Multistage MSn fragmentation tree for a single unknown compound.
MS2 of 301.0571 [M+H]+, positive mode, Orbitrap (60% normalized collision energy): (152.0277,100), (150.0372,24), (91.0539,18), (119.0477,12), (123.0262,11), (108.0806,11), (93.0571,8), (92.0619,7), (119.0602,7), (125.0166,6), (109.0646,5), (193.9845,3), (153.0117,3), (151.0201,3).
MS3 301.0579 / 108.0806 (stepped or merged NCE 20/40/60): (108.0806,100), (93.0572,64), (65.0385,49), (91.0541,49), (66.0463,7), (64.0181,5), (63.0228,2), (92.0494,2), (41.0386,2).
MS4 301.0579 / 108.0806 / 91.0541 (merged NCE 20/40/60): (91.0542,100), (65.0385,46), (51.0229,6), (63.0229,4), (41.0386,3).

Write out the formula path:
C14H13N4S2+, minus C7H3N3S2 gives C7H10N+, minus H3N gives C7H7+
Candidate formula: C14H12N4S2
Proposed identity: 1-(2,1,3-benzothiadiazol-5-yl)-3-(4-methylphenyl)thiourea
Structure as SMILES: c1cc(C)ccc1NC(=S)Nc1ccc2nsnc2c1
